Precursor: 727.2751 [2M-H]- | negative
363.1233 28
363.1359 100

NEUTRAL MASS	364.1423
FORMULA	C21H20N2O4
INSTRUMENT	Bruker timsTOF Pro 2
COLLISION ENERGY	20 eV
CCS	276.1
